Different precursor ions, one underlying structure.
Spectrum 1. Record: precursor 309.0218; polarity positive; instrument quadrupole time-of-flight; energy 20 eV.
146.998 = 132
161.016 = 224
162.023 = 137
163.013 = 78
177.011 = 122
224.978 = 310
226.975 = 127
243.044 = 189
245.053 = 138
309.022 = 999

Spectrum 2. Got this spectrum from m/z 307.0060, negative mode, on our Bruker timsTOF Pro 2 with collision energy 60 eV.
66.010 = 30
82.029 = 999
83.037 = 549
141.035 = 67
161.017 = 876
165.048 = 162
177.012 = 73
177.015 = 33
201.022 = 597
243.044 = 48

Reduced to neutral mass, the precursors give 308.0145 from 309.0218 as [M+H]+; 308.0133 from 307.0060 as [M-H]-.
Identify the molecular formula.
C12H9ClN4O2S
Fragment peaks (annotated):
from the [M-H]- precursor, 161.017 C10H6Cl-; 83.037 C2H3N4-
Proposed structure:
O=S(=O)(Nc1nnc[nH]1)c1ccc(Cl)c2ccccc12
